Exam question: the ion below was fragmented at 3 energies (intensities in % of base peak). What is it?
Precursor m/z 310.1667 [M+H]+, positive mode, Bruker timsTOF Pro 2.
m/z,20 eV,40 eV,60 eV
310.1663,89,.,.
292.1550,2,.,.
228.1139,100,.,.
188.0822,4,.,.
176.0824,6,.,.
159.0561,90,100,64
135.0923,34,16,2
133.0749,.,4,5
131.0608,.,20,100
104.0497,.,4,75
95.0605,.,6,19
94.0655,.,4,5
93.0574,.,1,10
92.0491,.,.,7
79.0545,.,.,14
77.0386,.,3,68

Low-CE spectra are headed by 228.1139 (C13H14N3O+); high-CE spectra are headed by 131.0608 (C8H7N2+).
1. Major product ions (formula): 228.1139 C13H14N3O+; 159.0561 C9H7N2O+; 135.0923 C8H11N2+; 131.0608 C8H7N2+; 104.0497 C7H6N+; 95.0605 C5H7N2+
2. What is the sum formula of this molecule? C17H19N5O
3. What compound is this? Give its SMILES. Cc1ccn2cc(C(=O)N3CCCC3c3cnn(C)c3)nc2c1
